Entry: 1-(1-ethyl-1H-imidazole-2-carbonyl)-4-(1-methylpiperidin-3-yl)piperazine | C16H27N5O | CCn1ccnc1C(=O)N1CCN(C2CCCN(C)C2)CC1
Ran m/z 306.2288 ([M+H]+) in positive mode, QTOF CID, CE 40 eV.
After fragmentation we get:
70.065 : 10 [C4H8N+]
96.081 : 3 [C6H10N+]
98.097 : 100 [C6H12N+]
